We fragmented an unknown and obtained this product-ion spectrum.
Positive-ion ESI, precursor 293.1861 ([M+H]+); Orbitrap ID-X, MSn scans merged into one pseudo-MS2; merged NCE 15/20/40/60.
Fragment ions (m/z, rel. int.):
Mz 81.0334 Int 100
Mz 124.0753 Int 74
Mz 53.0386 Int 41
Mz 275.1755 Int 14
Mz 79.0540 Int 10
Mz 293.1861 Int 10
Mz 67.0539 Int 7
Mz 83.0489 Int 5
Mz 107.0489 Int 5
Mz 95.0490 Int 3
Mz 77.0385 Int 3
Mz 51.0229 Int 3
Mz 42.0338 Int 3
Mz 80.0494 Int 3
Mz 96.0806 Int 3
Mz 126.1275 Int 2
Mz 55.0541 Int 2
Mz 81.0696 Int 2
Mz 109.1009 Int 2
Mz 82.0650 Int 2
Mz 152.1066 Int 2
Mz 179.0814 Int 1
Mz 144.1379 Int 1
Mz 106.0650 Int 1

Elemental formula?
C16H24N2O3
Inferred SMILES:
O=C(NCCC1CCCCC1O)NC1CC1c1ccco1
